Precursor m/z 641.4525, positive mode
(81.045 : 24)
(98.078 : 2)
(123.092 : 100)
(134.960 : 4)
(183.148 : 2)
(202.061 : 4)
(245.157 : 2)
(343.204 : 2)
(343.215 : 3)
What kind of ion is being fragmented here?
[2M+H]+
What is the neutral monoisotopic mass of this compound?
320.2212
Which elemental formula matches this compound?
C17H28N4O2
Fragment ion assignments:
123.092 C7H11N2+; 81.045 C4H5N2+
Proposed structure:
CC(C)n1cc(CN2CCCN(C(=O)C3CCOC3)CC2)cn1
Give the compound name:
1-(oxolane-3-carbonyl)-4-{[1-(propan-2-yl)-1H-pyrazol-4-yl]methyl}-1,4-diazepane
Instrument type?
Bruker timsTOF Pro 2
CE:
60 eV
CCS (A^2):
251.5
